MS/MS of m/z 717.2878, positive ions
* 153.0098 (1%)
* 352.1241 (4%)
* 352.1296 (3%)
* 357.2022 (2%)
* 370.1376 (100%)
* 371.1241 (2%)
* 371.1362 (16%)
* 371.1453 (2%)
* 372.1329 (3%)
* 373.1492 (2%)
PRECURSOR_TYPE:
[2M+Na]+
Predicted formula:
C17H21N3O5
Annotate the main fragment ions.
370.1376 C17H21N3NaO5+
Structure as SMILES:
N1C(=O)COc2cc(C(=O)N3CCCC3(COC)C(=O)NC)ccc21
What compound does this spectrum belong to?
2-(methoxymethyl)-N-methyl-1-(3-oxo-3,4-dihydro-2H-1,4-benzoxazine-7-carbonyl)pyrrolidine-2-carboxamide
Instrument:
Bruker timsTOF Pro 2
Energy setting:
60 eV
CCS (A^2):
261.5
